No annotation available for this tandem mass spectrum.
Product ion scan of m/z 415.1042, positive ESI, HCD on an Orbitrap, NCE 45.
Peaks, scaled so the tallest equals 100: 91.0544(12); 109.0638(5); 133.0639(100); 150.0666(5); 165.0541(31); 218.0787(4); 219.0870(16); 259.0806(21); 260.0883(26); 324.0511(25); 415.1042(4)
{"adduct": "[M+H]+", "precursor_ion": "C20H17F2N4O2S+", "formula": "C20H16F2N4O2S", "groups": "aniline nitrogen, sulfonamide, benzene ring, pyridine, aryl fluoride", "smiles": "Cc1nnc2ccc(S(=O)(=O)N(Cc3ccccc3)c3cc(F)cc(F)c3)cn12"}
